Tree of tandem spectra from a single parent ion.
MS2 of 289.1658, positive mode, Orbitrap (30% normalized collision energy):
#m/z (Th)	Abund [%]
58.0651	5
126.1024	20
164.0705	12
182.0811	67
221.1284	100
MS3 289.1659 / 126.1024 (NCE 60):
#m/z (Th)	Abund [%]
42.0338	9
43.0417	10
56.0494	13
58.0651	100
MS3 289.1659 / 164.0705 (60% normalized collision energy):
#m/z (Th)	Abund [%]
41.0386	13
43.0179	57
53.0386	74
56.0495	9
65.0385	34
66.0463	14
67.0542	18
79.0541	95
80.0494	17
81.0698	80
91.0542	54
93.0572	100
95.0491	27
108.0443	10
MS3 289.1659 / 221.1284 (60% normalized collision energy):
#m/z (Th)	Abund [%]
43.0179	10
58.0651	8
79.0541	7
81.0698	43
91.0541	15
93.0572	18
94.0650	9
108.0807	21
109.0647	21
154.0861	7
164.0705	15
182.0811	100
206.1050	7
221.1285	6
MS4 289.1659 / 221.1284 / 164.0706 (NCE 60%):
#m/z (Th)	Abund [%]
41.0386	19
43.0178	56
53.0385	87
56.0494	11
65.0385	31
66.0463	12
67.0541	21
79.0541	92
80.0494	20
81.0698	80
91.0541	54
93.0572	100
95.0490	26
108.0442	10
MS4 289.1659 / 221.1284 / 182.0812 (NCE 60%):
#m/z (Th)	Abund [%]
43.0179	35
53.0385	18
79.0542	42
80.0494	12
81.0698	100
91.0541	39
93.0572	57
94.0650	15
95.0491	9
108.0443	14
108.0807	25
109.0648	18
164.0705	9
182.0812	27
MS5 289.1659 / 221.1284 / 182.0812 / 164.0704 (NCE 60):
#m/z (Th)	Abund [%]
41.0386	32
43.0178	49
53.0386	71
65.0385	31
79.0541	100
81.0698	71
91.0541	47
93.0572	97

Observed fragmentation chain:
C15H21N4O2+, minus C9H9NO2 gives C6H12N3+
C15H21N4O2+, minus C6H11N3 gives C9H10NO2+
C15H21N4O2+, minus C3H4N2 gives C12H17N2O2+, minus C3H7N gives C9H10NO2+
adduct	[M+H]+
formula	C15H20N4O2
smiles	CCc1[nH]c(=O)c(C(=O)N(C)CCn2cccn2)cc1C
